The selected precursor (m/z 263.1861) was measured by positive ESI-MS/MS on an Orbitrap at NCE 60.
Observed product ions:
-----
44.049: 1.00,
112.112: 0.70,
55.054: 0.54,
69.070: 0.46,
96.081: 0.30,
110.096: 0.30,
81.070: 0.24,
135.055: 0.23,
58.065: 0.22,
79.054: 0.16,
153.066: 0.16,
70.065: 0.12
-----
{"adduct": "[M+H]+", "candidate_formulas": "C14H30S2 (-0.3 ppm), C14H22N4O (-2.1 ppm), C13H26O5 (+3.0 ppm), C7H19FN10 (+3.8 ppm)", "formula": "C14H22N4O", "precursor_ion": "C14H23N4O+", "smiles": "CC1CC(NC(=O)c2ccnc(CN)c2)CCN1C"}
